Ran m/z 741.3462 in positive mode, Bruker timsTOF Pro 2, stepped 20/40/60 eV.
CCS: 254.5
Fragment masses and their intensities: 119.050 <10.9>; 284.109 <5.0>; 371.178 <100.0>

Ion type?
[2M+H]+
Monoisotopic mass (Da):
370.1693
Assign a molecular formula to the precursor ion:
C42H47F2N4O6+
Empirical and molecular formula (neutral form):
C21H23FN2O3
Equivalents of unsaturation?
11
Groups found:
amide; tertiary amine; benzene ring; morpholine; aryl fluoride
Deduced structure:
O=C(c1cccc(CN2CCOCC2)c1)N1CCOc2cccc(F)c2C1
